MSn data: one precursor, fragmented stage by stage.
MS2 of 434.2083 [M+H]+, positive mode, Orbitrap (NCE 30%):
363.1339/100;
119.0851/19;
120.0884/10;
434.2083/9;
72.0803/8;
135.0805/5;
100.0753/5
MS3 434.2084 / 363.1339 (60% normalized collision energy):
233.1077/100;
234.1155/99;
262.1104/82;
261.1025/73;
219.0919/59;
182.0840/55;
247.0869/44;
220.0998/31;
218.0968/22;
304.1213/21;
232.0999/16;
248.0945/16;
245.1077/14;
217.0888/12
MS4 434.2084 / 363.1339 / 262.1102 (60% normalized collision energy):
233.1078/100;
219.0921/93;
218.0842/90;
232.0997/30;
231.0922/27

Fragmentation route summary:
C25H28N3O4+, minus C4H9N gives C21H19N2O4+, minus C4H5O3 gives C17H14N2O+
formula	C25H27N3O4
smiles	CCC1(O)C(=O)OCc2c1cc1n(c2=O)Cc2c-1nc1ccccc1c2CCNC(C)C
name	Belotecan
